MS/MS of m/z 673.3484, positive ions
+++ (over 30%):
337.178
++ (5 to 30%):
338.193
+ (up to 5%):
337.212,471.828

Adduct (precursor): [2M+H]+. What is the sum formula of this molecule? C18H20N6O. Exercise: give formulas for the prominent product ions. 337.178 C18H21N6O+. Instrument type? Bruker timsTOF Pro 2. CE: 20 eV. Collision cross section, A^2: 262.2.
